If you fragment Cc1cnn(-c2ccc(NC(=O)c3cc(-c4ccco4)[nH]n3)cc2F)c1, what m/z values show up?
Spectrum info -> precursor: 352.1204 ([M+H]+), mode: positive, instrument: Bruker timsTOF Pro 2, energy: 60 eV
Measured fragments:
106.0290:100 161.0349:91 105.0336:76 77.0386:61 218.0727:35 133.0394:22 78.0339:20 105.0449:19 137.0512:16 192.0936:16 163.0315:16 150.0588:14 163.0670:14 145.0758:13 148.0541:12 111.0479:10 176.0391:10 177.0694:8 149.0628:8 203.0502:7
CCS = 189.4
